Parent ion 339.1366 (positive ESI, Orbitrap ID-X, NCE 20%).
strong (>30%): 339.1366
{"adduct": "[M+H]+", "candidate_formulas": "C15H24ClFO5 (-0.9 ppm), C11H20ClF5N4 (-1.0 ppm), C19H19ClN4 (-1.5 ppm), C9H19FN8O3S (+2.5 ppm), C16H20ClFN4O (-4.9 ppm); 34 CHNOPSFCl formulas within 5 ppm", "formula": "C19H19ClN4", "precursor_ion": "C19H20ClN4+"}
